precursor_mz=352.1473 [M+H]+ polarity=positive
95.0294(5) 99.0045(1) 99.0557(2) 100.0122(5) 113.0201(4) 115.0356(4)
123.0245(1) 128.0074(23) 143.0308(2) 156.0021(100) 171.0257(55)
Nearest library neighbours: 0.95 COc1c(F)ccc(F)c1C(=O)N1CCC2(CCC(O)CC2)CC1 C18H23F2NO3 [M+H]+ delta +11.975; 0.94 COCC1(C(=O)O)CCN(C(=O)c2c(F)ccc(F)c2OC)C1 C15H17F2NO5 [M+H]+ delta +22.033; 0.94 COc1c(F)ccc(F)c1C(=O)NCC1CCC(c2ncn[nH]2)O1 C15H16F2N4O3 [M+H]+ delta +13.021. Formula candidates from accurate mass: C17H19F2N3O3 (+1.6 ppm), C14H26ClN3O3S (+4.8 ppm), C20H18FN3O2 (+4.9 ppm), C19H26ClNOS (-6.7 ppm), C15H18F5N3O (+8.6 ppm); 66 CHNOPSFCl formulas within 10 ppm. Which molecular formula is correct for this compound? C17H19F2N3O3. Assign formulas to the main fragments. 171.0257 C8H5F2O2+; 113.0201 C6H3F2+; 95.0294 C6H4F+. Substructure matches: amide; methoxy; benzene ring; aryl fluoride. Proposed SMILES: COc1c(F)ccc(F)c1C(=O)NC1CCC(Cc2nnc(C)o2)C1. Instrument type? Bruker timsTOF Pro 2. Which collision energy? 60 eV. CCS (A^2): 172.8.
